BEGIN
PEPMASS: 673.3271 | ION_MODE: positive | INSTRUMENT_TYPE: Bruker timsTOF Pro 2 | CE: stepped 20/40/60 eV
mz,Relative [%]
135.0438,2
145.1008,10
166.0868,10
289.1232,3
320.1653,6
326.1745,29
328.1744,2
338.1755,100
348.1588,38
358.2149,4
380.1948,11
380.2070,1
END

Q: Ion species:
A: [2M+Na]+
Q: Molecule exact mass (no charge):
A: 325.1678
Q: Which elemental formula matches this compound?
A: C20H23NO3
Q: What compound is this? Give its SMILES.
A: Cc1ccccc1CC(C)(C)NC(=O)c1cccc(CC(=O)O)c1
Q: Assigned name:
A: 2-(3-{[2-methyl-1-(2-methylphenyl)propan-2-yl]carbamoyl}phenyl)acetic acid
